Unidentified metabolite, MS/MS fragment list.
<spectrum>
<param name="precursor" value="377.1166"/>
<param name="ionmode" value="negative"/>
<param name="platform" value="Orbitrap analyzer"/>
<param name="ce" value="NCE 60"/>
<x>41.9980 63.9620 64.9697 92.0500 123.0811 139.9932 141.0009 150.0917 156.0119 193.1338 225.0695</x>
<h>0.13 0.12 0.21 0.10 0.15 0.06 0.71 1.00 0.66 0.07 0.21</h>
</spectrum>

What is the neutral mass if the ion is [M-H]-? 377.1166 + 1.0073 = 378.1239 Da.
69 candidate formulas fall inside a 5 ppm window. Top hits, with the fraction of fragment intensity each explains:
C12H23N6O4PS -0.1 ppm, 100%
C13H23ClN6O3S -0.6 ppm, 100%
C11H19FN8O4S +1.3 ppm, 100%
C18H22N2O5S -2.8 ppm, 100%
Rather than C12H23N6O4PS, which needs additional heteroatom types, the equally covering C18H22N2O5S is selected (-2.8 ppm, RDBE 9).
So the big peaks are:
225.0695 C10H13N2O2S-, loss of C8H8O3
156.0119 C6H6NO2S-, loss of C12H15NO3
150.0917 C9H12NO-, loss of C9H9NO4S
141.0009 C6H5O2S-, loss of C12H16N2O3
64.9697 HO2S-, loss of C18H20N2O3
Best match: CC1=C(C(=O)N2CCN(S(=O)(=O)c3ccc(C(=O)O)cc3)CC2)CCC1 [C18H22N2O5S]
